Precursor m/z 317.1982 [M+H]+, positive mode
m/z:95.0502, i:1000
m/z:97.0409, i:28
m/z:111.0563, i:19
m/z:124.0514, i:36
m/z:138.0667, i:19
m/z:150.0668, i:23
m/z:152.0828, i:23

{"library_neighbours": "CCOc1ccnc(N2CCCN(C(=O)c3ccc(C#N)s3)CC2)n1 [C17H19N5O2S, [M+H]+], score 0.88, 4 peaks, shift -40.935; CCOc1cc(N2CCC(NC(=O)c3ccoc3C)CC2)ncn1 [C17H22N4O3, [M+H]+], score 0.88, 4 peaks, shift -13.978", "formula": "C17H24N4O2", "groups": "secondary amine, piperidine, furan", "smiles": "CCn1ccnc(N2CCC(NCc3occc3C)CC2)c1=O", "name": "1-ethyl-3-(4-{[(3-methylfuran-2-yl)methyl]amino}piperidin-1-yl)-1,2-dihydropyrazin-2-one", "instrument": "Bruker timsTOF Pro 2", "collision_energy": "60 eV", "ccs": "175.2"}
